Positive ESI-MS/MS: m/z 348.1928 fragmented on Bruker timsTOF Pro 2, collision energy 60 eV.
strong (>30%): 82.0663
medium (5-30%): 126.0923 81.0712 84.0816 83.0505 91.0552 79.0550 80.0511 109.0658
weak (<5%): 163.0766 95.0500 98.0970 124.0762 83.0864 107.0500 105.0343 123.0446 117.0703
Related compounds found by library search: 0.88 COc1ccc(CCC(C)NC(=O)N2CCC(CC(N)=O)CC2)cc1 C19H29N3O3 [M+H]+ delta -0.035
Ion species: [M+H]+
If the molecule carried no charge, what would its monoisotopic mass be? 347.1845
Top-ranked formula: C18H25N3O4
What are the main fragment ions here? 126.0923 C7H12NO+; 84.0816 C5H10N+; 83.0505 C5H7O+; 82.0663 C5H8N+; 81.0712 C6H9+
Any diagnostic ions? 91.0552 = benzyl/tropylium, 84.0816 = tetrahydropyridinium (piperidine type)
Functional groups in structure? amide; urea; benzene ring; piperidine
In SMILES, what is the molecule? NC(=O)CC1CCN(C(=O)NCCc2ccc3c(c2)OCCO3)CC1
